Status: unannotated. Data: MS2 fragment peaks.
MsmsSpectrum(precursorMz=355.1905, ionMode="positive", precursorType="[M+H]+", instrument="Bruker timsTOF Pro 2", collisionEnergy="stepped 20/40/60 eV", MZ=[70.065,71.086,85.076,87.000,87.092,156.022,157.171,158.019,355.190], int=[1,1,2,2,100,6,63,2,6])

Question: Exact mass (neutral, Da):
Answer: 354.1823
Question: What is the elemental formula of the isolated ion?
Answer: C17H28ClN4O2+
Question: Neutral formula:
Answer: C17H27ClN4O2
Question: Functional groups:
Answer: methoxy; tertiary amine; urea; pyridine; piperazine; aryl chloride
Question: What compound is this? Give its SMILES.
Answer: CCC(C)(C)N1CCN(C(=O)NCc2cnc(OC)c(Cl)c2)CC1
Question: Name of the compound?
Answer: N-[(5-chloro-6-methoxypyridin-3-yl)methyl]-4-(2-methylbutan-2-yl)piperazine-1-carboxamide
